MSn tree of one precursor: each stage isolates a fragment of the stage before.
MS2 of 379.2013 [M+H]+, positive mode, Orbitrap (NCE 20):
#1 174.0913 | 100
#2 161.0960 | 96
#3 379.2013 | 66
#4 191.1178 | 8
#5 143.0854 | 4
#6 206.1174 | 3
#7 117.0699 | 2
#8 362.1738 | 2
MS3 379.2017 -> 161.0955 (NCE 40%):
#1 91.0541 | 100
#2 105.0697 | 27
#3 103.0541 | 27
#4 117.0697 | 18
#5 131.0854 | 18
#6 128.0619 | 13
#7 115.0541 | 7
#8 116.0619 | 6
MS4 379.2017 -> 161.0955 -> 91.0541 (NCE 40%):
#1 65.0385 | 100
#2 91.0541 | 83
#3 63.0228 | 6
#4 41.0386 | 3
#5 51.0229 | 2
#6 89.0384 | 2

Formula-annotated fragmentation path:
C23H27N2O3+ -(C12H14N2O2)-> C11H13O+ -(C4H6O)-> C7H7+
Question: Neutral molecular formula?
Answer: C23H26N2O3
Question: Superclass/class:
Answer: Organoheterocyclic compounds > Indoles and derivatives > Indoles
Question: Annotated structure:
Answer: C1CC(C(=O)NCCc2c[nH]c3ccc(OC)cc23)(c2ccccc2)CCO1
